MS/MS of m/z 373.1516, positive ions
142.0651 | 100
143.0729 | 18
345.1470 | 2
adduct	[M+H]+
candidate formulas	C12H26Cl2N6O3 (-0.1 ppm), C15H29FO5S2 (+0.8 ppm), C19H16N8O (-1.0 ppm); 45 CHNOPSFCl formulas within 5 ppm
formula	C19H16N8O
fragments	143.0729 C10H9N+, 142.0651 C10H8N+
class	Organoheterocyclic compounds / Quinolines and derivatives
smiles	OCCn1cc(-c2cnc3nnn(Cc4ccc5ncccc5c4)c3n2)cn1
instrument	Orbitrap ID-X
collision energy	NCE 20%
